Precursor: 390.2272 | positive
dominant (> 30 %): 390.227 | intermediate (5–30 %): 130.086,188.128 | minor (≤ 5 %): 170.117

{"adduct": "[M]+", "formula": "C22H32NO5+", "precursor_ion": "C22H32NO5+", "fragments": "188.128 C9H18NO3+, 130.086 C6H12NO2+", "smiles": "CCOC(=O)C[N+]1(C)CCC(OC(=O)C(O)(c2ccccc2)C2CCCC2)C1", "name": "Sofpironium", "instrument": "Orbitrap ID-X", "collision_energy": "NCE 20"}
